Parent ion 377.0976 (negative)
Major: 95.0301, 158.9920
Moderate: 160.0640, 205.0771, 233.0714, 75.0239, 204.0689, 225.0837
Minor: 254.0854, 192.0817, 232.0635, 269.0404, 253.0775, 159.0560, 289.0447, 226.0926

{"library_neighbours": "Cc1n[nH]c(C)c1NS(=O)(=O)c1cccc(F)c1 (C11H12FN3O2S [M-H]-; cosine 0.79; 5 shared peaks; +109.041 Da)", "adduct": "[M-H]-", "neutral_mass": "378.1050", "candidate_formulas": "C18H19FN2O4S (-0.2 ppm), C13H28ClO6PS (+4.2 ppm), C17H22Cl2F2N2O (-7.5 ppm), C11H19F4N4O4P (-8.3 ppm), C15H23ClN2O5S (+8.6 ppm); 151 CHNOPSFCl formulas within 10 ppm", "formula": "C18H19FN2O4S", "smiles": "COCCN1C(=O)CCc2cc(NS(=O)(=O)c3ccccc3F)ccc21", "instrument": "Bruker timsTOF Pro 2", "collision_energy": "60 eV", "ccs": "190.1"}
